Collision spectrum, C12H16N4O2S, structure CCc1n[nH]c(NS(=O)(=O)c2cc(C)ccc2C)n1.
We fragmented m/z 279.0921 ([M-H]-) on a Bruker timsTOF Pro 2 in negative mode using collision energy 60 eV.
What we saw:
**Major (over 30%)** 121.066,111.067 [C4H7N4-],110.059,105.070 [C8H9-],63.962 [O2S-]
**Moderate (5 to 30%)** 145.076,123.027 [C7H7S-],106.042
